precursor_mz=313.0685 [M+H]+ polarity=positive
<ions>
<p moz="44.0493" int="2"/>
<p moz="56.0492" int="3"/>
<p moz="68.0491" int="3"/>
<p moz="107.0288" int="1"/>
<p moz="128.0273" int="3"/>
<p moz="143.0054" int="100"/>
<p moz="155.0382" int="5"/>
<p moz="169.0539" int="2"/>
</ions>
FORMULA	C13H14ClFN4S
FRAGMENTS	155.0382 C5H7N4S+; 143.0054 C7H5ClF+; 56.0492 C3H6N+
SMILES	c1(Cl)cccc(F)c1CN1CCN(c2cnsn2)CC1
NAME	1-[(2-chloro-6-fluorophenyl)methyl]-4-(1,2,5-thiadiazol-3-yl)piperazine
INSTRUMENT	Orbitrap ID-X
COLLISION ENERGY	60% (normalized)
